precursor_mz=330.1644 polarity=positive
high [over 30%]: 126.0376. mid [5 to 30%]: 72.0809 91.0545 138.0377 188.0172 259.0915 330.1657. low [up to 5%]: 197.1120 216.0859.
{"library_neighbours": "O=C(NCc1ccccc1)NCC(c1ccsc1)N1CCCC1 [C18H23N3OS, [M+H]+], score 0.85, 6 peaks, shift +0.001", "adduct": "[M+H]+", "candidate_formulas": "C15H24FN3O2S (-0.6 ppm), C13H26F2NO4P (+1.1 ppm), C18H23N3OS (+2.9 ppm), C16H25FNO3P (+4.6 ppm); 21 CHNOPSFCl formulas within 5 ppm", "formula": "C18H23N3OS", "groups": "amide, thioether, benzene ring, imidazole", "smiles": "S(CC(=O)N1CC(n2c(C)nc3ccccc32)C1)C1CCCC1", "instrument": "Orbitrap ID-X", "collision_energy": "NCE 30%"}
